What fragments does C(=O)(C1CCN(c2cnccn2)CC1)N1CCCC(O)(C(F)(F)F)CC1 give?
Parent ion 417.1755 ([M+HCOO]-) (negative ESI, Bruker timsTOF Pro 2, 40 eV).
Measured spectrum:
strong (>30%): 301.167 [C16H21N4O2-]
medium (5-30%): 94.042 162.104
CCS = 192.8
